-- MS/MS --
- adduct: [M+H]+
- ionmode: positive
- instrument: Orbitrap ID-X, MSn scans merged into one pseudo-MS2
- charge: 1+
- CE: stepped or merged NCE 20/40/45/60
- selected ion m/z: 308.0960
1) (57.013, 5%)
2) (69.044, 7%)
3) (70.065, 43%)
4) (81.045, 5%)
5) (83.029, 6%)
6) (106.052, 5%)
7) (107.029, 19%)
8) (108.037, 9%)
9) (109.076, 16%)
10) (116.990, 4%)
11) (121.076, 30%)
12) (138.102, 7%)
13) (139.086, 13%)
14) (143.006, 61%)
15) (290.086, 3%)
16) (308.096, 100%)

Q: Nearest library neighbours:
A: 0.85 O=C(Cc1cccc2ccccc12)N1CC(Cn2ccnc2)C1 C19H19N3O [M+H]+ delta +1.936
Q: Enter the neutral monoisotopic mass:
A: 307.0888
Q: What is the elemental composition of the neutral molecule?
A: C15H15ClFN3O
Q: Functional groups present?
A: amide, benzene ring, imidazole, aryl fluoride, aryl chloride
Q: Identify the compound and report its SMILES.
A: O=C(Cc1c(F)cccc1Cl)N1CC(Cn2ccnc2)C1
